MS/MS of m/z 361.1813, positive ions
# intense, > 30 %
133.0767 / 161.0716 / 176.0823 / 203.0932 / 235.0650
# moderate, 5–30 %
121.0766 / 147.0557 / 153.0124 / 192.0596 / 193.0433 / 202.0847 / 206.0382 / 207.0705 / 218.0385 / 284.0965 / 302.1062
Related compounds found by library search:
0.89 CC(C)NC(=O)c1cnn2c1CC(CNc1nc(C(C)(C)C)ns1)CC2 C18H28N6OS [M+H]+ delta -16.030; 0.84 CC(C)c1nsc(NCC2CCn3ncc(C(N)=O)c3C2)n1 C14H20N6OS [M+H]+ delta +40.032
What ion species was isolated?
[M+H]+
Proposed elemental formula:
C17H24N6OS
Fragment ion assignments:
302.1062 C14H16N5OS+; 284.0965 C14H14N5S+; 192.0596 C9H10N3S+; 176.0823 C9H10N3O+; 161.0716 C9H9N2O+; 147.0557 C8H7N2O+; 133.0767 C8H9N2+; 121.0766 C7H9N2+
Annotated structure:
CC(C)NC(=O)c1cnn2c1CC(CNc1nc(C3CC3)ns1)CC2
Instrument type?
Bruker timsTOF Pro 2
CE:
40 eV
Collision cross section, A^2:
186.5
